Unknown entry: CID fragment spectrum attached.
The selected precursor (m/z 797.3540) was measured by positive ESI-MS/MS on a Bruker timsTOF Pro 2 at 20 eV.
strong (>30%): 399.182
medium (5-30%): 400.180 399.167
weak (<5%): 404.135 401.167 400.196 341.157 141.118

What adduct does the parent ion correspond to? [2M+H]+
The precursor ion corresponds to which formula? C38H45F8N8O2+
Q: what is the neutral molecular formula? C19H22F4N4O
Can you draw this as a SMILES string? CC1(CN)CCC(NC(=O)c2cnn(-c3ccccc3F)c2C(F)(F)F)CC1
What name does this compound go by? N-[4-(aminomethyl)-4-methylcyclohexyl]-1-(2-fluorophenyl)-5-(trifluoromethyl)-1H-pyrazole-4-carboxamide
